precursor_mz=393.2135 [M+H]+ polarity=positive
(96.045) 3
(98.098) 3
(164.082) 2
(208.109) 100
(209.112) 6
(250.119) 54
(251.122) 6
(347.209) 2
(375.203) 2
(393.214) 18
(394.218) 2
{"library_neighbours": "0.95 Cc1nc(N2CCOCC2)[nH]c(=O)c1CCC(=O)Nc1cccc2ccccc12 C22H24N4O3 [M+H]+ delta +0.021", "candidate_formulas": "C19H28N4O5 (+0.6 ppm), C16H32N4O5S (-7.9 ppm), C21H32ClF3O (-8.0 ppm); 69 CHNOPSFCl formulas within 10 ppm", "formula": "C19H28N4O5", "precursor_ion": "C19H29N4O5+", "smiles": "Cc1nc(N2CCOCC2)[nH]c(=O)c1CCC(=O)NC1(C(=O)O)CCCCC1", "name": "1-{3-[4-methyl-2-(morpholin-4-yl)-6-oxo-1,6-dihydropyrimidin-5-yl]propanamido}cyclohexane-1-carboxylic acid", "instrument": "Bruker timsTOF Pro 2", "collision_energy": "stepped 20/40/60 eV", "ccs": "200.7"}
